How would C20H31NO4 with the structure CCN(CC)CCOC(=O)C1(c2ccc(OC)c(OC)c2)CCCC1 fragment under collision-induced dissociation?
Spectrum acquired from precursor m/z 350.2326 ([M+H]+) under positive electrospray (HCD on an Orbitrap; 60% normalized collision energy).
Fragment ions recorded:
[44.0495, 51]  [67.0541, 183]  [72.0806, 96]  [100.1119, 196]  [136.0518, 50]  [151.0752, 1000]  [164.0830, 95]  [205.1221, 341]
